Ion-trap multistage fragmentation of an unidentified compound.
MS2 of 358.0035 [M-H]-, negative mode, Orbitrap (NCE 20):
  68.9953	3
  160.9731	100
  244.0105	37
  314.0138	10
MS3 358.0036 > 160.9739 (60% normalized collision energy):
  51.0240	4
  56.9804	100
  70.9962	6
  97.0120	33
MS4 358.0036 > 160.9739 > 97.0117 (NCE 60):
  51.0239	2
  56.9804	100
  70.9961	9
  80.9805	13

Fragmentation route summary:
C11H11F3NO5S2- -(C6H6F3NO3)-> C5H5O2S2- -(O2S)-> C5H5S-
Formula	C11H12F3NO5S2
Smiles	Cc1csc(C(=O)O)c1S(=O)(=O)N1CCC(O)(C(F)(F)F)C1
